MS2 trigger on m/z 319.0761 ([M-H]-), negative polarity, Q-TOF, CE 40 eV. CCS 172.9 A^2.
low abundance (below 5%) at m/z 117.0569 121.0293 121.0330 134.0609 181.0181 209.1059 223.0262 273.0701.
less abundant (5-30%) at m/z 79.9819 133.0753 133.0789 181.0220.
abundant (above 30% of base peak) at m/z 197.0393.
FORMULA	C15H16N2O4S
SMILES	CCc1ccc(C(=O)N2CCc3ccc(S(N)(=O)=O)cc32)o1
